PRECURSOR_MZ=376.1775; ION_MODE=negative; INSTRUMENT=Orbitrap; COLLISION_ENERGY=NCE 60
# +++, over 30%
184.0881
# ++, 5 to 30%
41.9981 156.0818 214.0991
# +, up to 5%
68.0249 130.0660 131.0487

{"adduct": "[M-H]-", "neutral_mass": "377.1852", "formula": "C21H23N5O2", "fragments": "214.0991 C12H12N3O-; 184.0881 C11H10N3-; 41.9981 CNO-", "rdbe": "13", "smiles": "Cc1cnccc1CCNC(=O)Nc1cccc(-c2n[nH]c3c2COCC3)c1"}
